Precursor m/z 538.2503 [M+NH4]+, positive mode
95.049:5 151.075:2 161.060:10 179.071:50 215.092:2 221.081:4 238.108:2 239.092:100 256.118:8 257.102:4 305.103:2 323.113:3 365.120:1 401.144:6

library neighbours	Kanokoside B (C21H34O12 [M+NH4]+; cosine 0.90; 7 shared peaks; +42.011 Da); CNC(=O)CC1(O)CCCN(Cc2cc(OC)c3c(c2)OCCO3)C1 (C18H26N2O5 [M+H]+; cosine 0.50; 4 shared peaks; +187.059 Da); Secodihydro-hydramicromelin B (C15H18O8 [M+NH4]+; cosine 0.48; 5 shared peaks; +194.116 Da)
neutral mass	520.2156
formula	C23H36O13
class	Lipids and lipid-like molecules > Prenol lipids > Terpene glycosides
np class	Terpenoids / Monoterpenoids / Iridoids monoterpenoids
groups	ester; alcohol; glycoside
smiles	C1=C(COC2OC(CO)C(O)C(O)C2O)C2CC(O)C(O)(COC(C)=O)C2C(OC(=O)CC(C)C)O1
instrument	Orbitrap ID-X
collision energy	NCE 15%
